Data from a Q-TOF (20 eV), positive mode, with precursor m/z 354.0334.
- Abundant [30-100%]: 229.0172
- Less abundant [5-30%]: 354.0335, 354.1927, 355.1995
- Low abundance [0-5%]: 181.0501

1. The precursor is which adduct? [M+Na]+
2. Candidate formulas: C17H14ClNO2S (+2.4 ppm), C13H12F2NO5P (+6.2 ppm), C12H14ClF4NOS (+6.4 ppm); 94 CHNOPSFCl formulas within 10 ppm
3. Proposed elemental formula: C17H14ClNO2S
4. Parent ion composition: C17H14ClNNaO2S+
5. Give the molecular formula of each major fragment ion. 229.0172 C10H8NNaO2S+, 181.0501 C10H8NNaO+
6. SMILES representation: O=S(Cc1ccc(Cl)cc1)Cc1cc(-c2ccccc2)on1
